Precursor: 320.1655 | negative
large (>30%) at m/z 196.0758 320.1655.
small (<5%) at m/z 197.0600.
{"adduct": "[M-H]-", "candidate_formulas": "C21H23NO2 (-0.3 ppm), C13H27N3O4S (+1.7 ppm), C14H23N7S (-2.5 ppm), C16H26F3NS (-3.2 ppm), C14H20FN7O (+4.5 ppm); 14 CHNOPSFCl formulas within 5 ppm", "formula": "C21H23NO2", "fragments": "196.0758 C13H10NO-", "smiles": "O=C(CCC1CCCC1)Nc1ccc(C(=O)c2ccccc2)cc1", "name": "N-(4-benzoylphenyl)-3-cyclopentylpropanamide", "instrument": "Orbitrap ID-X", "collision_energy": "stepped or merged NCE 20/60"}
